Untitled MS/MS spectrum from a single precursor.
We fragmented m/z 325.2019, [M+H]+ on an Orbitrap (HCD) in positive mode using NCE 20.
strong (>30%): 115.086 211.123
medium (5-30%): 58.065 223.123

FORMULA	C19H24N4O
GROUPS	amide; tertiary amine; benzene ring; pyrazole
SMILES	CCNC(=O)CN1CC=C(c2cnn(-c3ccc(C)cc3)c2)CC1
